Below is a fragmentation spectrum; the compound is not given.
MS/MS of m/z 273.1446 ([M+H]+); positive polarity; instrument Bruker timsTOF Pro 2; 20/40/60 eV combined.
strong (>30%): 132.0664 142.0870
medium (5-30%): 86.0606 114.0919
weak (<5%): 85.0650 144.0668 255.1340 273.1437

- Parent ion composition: C12H21N2O5+
- Annotated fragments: 142.0870 C7H12NO2+; 132.0664 C5H10NO3+; 114.0919 C6H12NO+; 86.0606 C4H8NO+
- Which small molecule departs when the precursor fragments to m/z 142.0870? C5H9NO3
- Give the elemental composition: C12H20N2O5
- Rings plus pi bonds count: 4
- Proposed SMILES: CC(C)(C)C(=O)NCC(=O)N1CCOC(C(=O)O)C1
